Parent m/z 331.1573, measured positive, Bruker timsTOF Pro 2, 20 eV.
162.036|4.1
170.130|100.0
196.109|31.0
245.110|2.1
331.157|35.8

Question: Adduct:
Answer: [M+H]+
Question: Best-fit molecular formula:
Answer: C17H19FN4O2
Question: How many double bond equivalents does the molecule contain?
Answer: 10
Question: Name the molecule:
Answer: 1-[1-(4-fluoro-1H-indole-2-carbonyl)piperidin-3-yl]imidazolidin-2-one
Question: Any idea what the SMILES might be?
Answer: O=C(c1cc2c(F)cccc2[nH]1)N1CCCC(N2CCNC2=O)C1
